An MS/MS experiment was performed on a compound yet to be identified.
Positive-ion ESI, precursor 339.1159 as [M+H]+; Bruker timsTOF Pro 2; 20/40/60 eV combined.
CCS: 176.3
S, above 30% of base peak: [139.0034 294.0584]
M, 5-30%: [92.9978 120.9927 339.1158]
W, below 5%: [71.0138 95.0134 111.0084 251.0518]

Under [M+H]+, neutral M equals 339.1159 - 1.0073 = 338.1086 Da.
Candidates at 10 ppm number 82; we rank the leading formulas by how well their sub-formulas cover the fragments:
C11H14N8O5 -0.3 ppm, 100%
C9H16F2N8O2S +0.4 ppm, 100%
C13H17F3N2O5 -1.0 ppm, 100%
C16H16F2N2O4 +2.4 ppm, 100%
C16H19FN2O3S -4.2 ppm, 100%
Both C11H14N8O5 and C16H16F2N2O4 rationalize the MS/MS pattern to the same extent, and the correct formula is C16H16F2N2O4 (+2.4 ppm, RDBE 9).
Candidate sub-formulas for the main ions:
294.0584 C14H10F2NO4+, loss of dimethylamine or ethylamine (C2H7N)
139.0034 C6H3O4+, loss of C10H14F2N2
Q: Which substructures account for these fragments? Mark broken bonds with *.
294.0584 *C(CNC(=O)c1cc(C(=O)O)co1)c1c(F)cccc1F
139.0034 *C(=O)c1cc(C(=O)O)co1
Formula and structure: C16H16F2N2O4; CN(C)C(CNC(=O)c1cc(C(=O)O)co1)c1c(F)cccc1F
